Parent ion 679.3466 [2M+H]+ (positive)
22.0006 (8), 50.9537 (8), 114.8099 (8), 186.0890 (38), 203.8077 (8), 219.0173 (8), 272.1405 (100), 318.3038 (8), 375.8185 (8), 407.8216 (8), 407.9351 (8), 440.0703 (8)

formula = C18H21N5O2
precursor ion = C36H43N10O4+
smiles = Cc1ccc(-c2nc(CCNC(=O)NCCn3ccnc3)co2)cc1
instrument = Bruker timsTOF Pro 2
collision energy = 40 eV
ccs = 265.7
